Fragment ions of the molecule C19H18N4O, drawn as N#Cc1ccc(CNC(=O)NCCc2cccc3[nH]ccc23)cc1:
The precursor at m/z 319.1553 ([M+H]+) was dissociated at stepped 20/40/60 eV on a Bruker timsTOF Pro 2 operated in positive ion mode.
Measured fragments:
**big peaks [> 30 %]** 116.0498 [C8H6N+], 133.0764 [C8H9N2+], 144.0811 [C10H10N+]
**mid-size peaks [5–30 %]** 89.0390 [C7H5+], 115.0543 [C9H7+], 117.0703, 127.0546 [C10H7+], 143.0732 [C10H9N+], 187.0873 [C11H11N2O+]
**small peaks [≤ 5 %]** 91.0544 [C7H7+], 161.1089 [C10H13N2+]
CCS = 176.2
